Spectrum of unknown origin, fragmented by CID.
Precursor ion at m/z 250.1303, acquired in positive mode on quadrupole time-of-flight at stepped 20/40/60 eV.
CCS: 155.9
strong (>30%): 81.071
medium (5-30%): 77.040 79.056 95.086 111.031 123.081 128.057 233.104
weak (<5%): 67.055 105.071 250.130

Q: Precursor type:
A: [M+H]+
Q: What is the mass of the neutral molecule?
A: 249.1226
Q: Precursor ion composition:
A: C11H16N5O2+
Q: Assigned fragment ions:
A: 128.057 C3H6N5O+; 111.031 C3H3N4O+; 95.086 C7H11+; 81.071 C6H9+; 79.056 C6H7+
Q: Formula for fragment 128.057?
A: C3H6N5O+
Q: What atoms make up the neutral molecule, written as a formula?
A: C11H15N5O2
Q: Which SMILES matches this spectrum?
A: NC(=O)c1[nH]nnc1NC(=O)CC1C=CCCC1
